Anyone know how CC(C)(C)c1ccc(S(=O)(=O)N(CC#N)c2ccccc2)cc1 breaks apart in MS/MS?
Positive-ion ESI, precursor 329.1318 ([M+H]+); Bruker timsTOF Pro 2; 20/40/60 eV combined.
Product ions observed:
77.039 / 34 <C6H5+> | 104.049 / 103 <C7H6N+>
131.061 / 1000 <C8H7N2+> | 133.105 / 23
329.131 / 75 <C18H21N2O2S+>
